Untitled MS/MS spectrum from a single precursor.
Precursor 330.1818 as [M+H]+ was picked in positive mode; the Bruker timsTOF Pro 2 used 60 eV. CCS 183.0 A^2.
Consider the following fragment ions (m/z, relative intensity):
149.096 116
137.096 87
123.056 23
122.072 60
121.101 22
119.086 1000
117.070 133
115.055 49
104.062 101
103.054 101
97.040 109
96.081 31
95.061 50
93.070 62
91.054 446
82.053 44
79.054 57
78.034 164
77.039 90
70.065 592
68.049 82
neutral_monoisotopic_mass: 329.1739. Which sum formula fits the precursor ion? C18H24N3O3+. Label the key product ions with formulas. 119.086 C9H11+, 91.054 C7H7+, 70.065 C4H8N+. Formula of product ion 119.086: C9H11+. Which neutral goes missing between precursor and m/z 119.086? C9H13N3O3. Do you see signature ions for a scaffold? 77.039 = phenyl; 70.065 = pyrrolinium (proline/pyrrolidine immonium). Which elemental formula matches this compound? C18H23N3O3. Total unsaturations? 9. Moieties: amide; benzene ring; pyrrolidine. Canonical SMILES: Cc1cc(C)c(C)c(OCCC(=O)N2CCCC2c2ncon2)c1.
